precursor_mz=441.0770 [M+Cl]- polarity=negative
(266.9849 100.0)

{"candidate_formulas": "C19H17F3N4OS (+0.2 ppm), C15H23ClN4O5S (-0.4 ppm), C14H25Cl2FN2O6 (+0.6 ppm), C10H17F3N6O8 (+3.9 ppm); 105 CHNOPSFCl formulas within 5 ppm", "formula": "C19H17F3N4OS", "smiles": "NC(=O)c1cnccc1N1CCC(c2nc3cc(C(F)(F)F)ccc3s2)CC1", "instrument": "Orbitrap ID-X", "collision_energy": "stepped or merged NCE 15/20/60"}
